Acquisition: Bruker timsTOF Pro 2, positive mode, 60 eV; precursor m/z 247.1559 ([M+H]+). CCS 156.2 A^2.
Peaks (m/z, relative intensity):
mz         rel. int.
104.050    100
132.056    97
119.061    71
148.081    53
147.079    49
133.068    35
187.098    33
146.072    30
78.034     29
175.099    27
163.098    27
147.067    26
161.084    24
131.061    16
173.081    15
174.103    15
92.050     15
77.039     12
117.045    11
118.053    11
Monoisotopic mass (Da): 246.1481
From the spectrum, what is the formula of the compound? C13H18N4O
Double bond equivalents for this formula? 7
What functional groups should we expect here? aniline nitrogen, pyridine, pyrazole
Candidate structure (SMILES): Cc1nn(C)c2nccc(NCC3CCCO3)c12
Common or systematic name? 1,3-dimethyl-N-[(oxolan-2-yl)methyl]-1H-pyrazolo[3,4-b]pyridin-4-amine
